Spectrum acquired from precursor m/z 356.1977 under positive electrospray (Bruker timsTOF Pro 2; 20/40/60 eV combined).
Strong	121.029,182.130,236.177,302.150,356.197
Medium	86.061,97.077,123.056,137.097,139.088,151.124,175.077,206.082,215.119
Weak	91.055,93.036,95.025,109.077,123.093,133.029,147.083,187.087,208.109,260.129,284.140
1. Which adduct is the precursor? [M+H]+
2. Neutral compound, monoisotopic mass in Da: 355.1896
3. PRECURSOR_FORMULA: C20H26N3O3+
4. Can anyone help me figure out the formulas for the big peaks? 302.150 C16H20N3O3+, 206.082 C11H12NO3+, 182.130 C9H16N3O+, 175.077 C11H11O2+, 139.088 C7H11N2O+, 121.029 C7H5O2+, 97.077 C5H9N2+, 86.061 C4H8NO+
5. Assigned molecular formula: C20H25N3O3
6. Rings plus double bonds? 10
7. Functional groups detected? amide, benzene ring, morpholine, pyrazole
8. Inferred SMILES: CCn1cc(C2CN(C(=O)c3ccccc3OCC3CC3)CCO2)cn1
